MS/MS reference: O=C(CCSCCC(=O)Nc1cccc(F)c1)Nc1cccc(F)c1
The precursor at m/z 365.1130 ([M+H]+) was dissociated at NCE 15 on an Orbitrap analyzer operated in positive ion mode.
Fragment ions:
55.0179 -- 0.085 C3H3O+, 115.0211 -- 0.128 C5H7OS+, 143.0160 -- 1.000 C6H7O2S+, 166.0663 -- 0.093 C9H9FNO+, 200.0539 -- 0.041 C9H11FNOS+, 254.0643 -- 0.932 C12H13FNO2S+, 365.1124 -- 0.090 C18H19F2N2O2S+
